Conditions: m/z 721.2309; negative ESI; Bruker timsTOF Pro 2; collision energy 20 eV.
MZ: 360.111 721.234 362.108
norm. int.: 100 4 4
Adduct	[2M-H]-
Neutral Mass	361.1193
Formula	C18H20ClN3O3
Precursor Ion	C36H39Cl2N6O6-
